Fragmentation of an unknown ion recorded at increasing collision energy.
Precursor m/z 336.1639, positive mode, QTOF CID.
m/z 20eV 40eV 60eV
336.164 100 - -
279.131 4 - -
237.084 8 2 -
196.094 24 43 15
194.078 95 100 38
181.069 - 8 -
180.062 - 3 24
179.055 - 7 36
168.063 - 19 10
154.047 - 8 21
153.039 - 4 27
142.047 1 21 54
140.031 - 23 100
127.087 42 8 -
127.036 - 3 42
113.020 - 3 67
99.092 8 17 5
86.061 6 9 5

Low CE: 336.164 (C16H20F2N5O+) most intense. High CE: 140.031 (C7H4F2N+) most intense.
What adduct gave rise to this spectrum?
[M+H]+
MS2 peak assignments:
196.094 C11H12F2N+, 194.078 C11H10F2N+, 180.062 C10H8F2N+, 179.055 C10H7F2N+, 168.063 C9H8F2N+, 154.047 C8H6F2N+, 153.039 C8H5F2N+, 142.047 C7H6F2N+
Elemental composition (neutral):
C16H19F2N5O
Deduced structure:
CCn1cc(C(=O)NCC2CCN(c3ccc(F)c(F)c3)C2)nn1
